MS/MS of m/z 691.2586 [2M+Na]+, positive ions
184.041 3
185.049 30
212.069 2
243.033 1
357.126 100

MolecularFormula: C17H22N2O3S
Which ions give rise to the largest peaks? 184.041 C6H11NNaO2S+
How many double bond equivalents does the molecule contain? 8
Give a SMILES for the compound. Cc1ccc(-c2nc(CS(=O)CC(=O)NCC(C)C)co2)cc1
Compound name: 2-{[2-(4-methylphenyl)-1,3-oxazol-4-yl]methanesulfinyl}-N-(2-methylpropyl)acetamide
Which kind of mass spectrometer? Bruker timsTOF Pro 2
Which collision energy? 20/40/60 eV combined
Collision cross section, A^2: 278.7
